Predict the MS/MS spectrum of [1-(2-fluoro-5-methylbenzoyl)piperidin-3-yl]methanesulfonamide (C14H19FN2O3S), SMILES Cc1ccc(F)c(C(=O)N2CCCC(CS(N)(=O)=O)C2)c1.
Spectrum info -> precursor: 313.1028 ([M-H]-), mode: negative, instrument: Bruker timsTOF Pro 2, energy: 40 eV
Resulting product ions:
high (>30%)	78.973 [HNO2S-], 79.981 [H2NO2S-]
mid (5-30%)	61.971 [NOS-]
low (<5%)	63.962 [O2S-], 109.047 [C7H6F-]
Ion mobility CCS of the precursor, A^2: 168.9
